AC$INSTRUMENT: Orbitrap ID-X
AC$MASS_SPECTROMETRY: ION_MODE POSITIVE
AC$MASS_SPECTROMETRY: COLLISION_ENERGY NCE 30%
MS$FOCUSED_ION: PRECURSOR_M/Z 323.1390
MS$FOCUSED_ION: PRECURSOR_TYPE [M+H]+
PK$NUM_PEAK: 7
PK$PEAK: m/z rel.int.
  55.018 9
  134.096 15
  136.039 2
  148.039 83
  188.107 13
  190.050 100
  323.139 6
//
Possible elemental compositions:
C19H18N2O3 (-0.1 ppm), C11H20ClFN6O2 (-1.0 ppm), C14H19ClN6O (+2.6 ppm), C13H24Cl2N4O (-3.1 ppm), C13H19N6O2P (+3.1 ppm); 23 CHNOPSFCl formulas within 5 ppm
What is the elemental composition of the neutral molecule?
C19H18N2O3
Tentative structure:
c12ccccc1CCN(C(=O)CCn1c(=O)oc3ccccc31)C2
